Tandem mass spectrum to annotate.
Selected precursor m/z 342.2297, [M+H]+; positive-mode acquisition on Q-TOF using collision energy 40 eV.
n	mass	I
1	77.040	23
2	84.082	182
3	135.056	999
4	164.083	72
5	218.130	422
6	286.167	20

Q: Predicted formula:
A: C19H27N5O
Q: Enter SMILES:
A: CC(C)(C)n1nc(C2CC2)cc1C(=O)N1CCCC(n2cccn2)C1
